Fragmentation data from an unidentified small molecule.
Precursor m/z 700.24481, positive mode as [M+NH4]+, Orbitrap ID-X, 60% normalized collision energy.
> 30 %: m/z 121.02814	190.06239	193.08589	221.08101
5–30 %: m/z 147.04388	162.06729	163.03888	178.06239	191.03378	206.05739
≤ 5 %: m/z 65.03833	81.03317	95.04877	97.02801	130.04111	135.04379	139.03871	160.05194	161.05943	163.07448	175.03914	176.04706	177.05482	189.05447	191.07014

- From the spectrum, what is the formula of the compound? C31H38O17
- Functional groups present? ester, phenol, alcohol, methoxy, glycoside, benzene ring
- Assigned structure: COc1cc(C=CC(=O)OC2C(O)C(CO)OC2(CO)OC2OC(COC(=O)c3ccc(O)cc3)C(O)C(O)C2O)cc(OC)c1OC
- Can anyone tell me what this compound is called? Tenuifoliside A
- Which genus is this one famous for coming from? Polygala
